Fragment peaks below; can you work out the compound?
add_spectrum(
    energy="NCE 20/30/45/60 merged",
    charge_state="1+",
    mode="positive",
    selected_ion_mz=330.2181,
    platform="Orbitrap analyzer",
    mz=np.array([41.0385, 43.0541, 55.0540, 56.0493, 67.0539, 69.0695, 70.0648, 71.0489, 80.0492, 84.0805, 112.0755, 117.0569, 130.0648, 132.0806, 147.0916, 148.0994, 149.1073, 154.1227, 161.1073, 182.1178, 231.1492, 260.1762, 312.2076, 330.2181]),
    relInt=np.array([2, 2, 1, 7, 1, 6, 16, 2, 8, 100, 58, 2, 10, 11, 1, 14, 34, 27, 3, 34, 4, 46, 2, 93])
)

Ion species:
[M+H]+
Q: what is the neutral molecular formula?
C19H27N3O2
What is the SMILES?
C(=O)(C1CCCN(C(=O)CCC)C1)N1CCCC1c1ccncc1
